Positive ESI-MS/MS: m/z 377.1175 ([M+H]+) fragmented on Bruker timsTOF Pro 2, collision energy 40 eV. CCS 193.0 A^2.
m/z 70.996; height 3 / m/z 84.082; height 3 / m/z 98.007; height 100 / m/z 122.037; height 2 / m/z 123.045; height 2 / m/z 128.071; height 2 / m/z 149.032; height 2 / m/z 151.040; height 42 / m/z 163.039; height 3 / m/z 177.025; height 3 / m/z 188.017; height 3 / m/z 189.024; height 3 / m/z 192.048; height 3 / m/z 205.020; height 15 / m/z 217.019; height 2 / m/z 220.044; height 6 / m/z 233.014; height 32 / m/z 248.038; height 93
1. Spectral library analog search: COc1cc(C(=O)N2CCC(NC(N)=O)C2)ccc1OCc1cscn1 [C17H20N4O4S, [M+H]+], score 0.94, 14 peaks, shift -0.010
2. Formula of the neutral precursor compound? C18H20N2O5S
3. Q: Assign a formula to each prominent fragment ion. 248.038 C12H10NO3S+; 220.044 C11H10NO2S+; 205.020 C10H7NO2S+; 188.017 C10H6NOS+; 163.039 C9H7O3+; 151.040 C8H7O3+; 98.007 C4H4NS+
4. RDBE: 10
5. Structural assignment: COc1cc(C(=O)N2CCCC(C(=O)O)C2)ccc1OCc1cscn1
